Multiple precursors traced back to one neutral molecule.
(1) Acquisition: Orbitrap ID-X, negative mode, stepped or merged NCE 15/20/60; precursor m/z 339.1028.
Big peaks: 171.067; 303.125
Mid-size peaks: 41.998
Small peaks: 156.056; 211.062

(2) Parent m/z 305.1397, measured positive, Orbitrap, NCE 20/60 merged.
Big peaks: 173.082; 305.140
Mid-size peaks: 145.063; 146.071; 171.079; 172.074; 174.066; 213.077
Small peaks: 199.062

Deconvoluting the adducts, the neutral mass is 304.1334 from 339.1028 as [M+Cl]-, 304.1324 from 305.1397 as [M+H]+.
formula	C18H16N4O
fragments	from the [M+Cl]- precursor, 303.125 C18H15N4O-, 211.062 C11H7N4O-, 171.067 C9H7N4-, 41.998 CNO-
smiles	c1ncccc1-c1ncc(NC(=O)CCc2ccccc2)cn1
name	3-PHENYL-N-[2-(PYRIDIN-3-YL)PYRIMIDIN-5-YL]PROPANAMIDE
